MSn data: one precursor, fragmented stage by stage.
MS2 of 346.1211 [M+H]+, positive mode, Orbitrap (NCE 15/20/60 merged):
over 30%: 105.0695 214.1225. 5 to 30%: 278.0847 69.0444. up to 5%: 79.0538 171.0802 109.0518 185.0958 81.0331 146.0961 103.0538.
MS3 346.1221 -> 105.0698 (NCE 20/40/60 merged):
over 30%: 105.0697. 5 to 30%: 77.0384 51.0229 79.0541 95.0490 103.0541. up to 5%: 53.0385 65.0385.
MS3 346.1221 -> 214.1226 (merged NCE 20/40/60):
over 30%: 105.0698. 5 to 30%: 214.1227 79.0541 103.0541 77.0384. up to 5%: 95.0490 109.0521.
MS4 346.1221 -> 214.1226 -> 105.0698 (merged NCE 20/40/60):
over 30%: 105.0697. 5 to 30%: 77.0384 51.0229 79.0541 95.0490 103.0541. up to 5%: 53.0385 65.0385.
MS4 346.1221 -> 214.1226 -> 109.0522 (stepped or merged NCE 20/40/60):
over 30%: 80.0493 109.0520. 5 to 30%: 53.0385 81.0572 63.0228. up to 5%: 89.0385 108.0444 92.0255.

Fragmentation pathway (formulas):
C17H20N3O3S+ -(C9H11N3O3S)-> C8H9+
Which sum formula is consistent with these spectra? C17H19N3O3S
Translate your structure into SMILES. Cc1cccc(CS(=O)(=O)NCC(c2ccco2)n2cccn2)c1
